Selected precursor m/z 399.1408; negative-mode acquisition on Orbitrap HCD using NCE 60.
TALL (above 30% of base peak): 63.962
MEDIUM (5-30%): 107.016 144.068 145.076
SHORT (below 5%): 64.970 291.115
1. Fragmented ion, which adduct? [M-H]-
2. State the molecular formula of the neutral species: C18H28N2O4S2
3. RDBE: 6
4. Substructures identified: aniline nitrogen, sulfonamide, benzene ring
5. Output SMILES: CCCS(=O)(=O)N1CCCc2cc(NS(=O)(=O)C3CCCCC3)ccc21
